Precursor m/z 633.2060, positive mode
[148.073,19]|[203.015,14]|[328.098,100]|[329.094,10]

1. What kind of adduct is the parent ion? [2M+Na]+
2. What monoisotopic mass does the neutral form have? 305.1086
3. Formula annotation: C16H19NO3S
4. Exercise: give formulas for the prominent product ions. 328.098 C16H19NNaO3S+; 148.073 C7H11NNaO+
5. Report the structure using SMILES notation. CC(CN(C(=O)C1CSc2ccccc21)C1CC1)C(=O)O
6. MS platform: Bruker timsTOF Pro 2
7. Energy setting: 60 eV
8. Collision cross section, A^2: 230.2
